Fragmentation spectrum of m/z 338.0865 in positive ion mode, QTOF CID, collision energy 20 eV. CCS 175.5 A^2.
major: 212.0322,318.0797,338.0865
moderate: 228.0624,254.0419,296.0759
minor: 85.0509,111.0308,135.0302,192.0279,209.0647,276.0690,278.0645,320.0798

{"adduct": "[M+H]+", "neutral_mass": "337.0787", "formula": "C14H10F3N5O2", "precursor_ion": "C14H11F3N5O2+", "fragments": "318.0797 C14H10F2N5O2+, 296.0759 C12H9F3N5O+, 254.0419 C12H7F3NO2+, 212.0322 C10H5F3NO+, 85.0509 C2H5N4+", "name": "5-methyl-N-(4H-1,2,4-triazol-3-yl)-3-[4-(trifluoromethyl)phenyl]-1,2-oxazole-4-carboxamide", "smiles": "Cc1onc(-c2ccc(C(F)(F)F)cc2)c1C(=O)Nc1nnc[nH]1"}
